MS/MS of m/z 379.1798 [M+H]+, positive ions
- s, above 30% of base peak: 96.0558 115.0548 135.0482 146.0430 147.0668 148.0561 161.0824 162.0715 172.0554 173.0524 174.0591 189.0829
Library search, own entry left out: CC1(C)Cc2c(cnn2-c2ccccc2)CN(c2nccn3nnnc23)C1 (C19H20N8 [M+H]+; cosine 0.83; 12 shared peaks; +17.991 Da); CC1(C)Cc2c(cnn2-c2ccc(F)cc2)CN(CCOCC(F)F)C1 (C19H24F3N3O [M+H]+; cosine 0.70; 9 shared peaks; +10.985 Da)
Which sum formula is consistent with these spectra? C19H19FN8
Product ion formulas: 189.0829 C11H10FN2+; 174.0591 C10H7FN2+; 173.0524 C10H6FN2+; 172.0554 C11H7FN+
SMILES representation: CC1(C)Cc2c(cnn2-c2ccc(F)cc2)CN(c2nccn3nnnc23)C1
MS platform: Bruker timsTOF Pro 2
Collision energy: 60 eV
CCS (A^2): 188.7
